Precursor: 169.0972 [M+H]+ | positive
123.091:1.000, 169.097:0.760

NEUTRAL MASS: 168.0899
FORMULA: C8H12N2O2
PRECURSOR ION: C8H13N2O2+
FRAGMENTS: 123.091 C7H11N2+
SMILES: Cc1nn(CC(=O)O)c(C)c1C
INSTRUMENT: Orbitrap ID-X
COLLISION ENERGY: NCE 20%
